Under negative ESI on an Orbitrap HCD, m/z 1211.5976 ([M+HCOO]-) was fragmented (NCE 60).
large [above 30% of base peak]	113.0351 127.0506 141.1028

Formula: C56H78N16O12
Name: Alarelin
Smiles: CCNC(=O)C1CCCN1C(=O)C(CCCN=C(N)N)NC(=O)C(CC(C)C)NC(=O)C(C)NC(=O)C(Cc1ccc(O)cc1)NC(=O)C(CO)NC(=O)C(Cc1c[nH]c2ccccc12)NC(=O)C(Cc1cnc[nH]1)NC(=O)C1CCC(=O)N1
